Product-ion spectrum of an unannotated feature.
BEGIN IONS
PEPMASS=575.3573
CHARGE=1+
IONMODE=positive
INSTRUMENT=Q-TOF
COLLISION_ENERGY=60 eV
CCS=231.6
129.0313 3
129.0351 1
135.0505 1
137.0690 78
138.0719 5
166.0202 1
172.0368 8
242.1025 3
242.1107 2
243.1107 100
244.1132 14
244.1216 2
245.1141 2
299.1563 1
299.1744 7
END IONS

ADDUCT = [2M+Na]+
FORMULA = C16H24N2O2
GROUPS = urea, benzene ring
NAME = 1-{[2-(tert-butoxy)phenyl]methyl}-3-methyl-3-(prop-2-en-1-yl)urea
SMILES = C=CCN(C)C(=O)NCc1ccccc1OC(C)(C)C
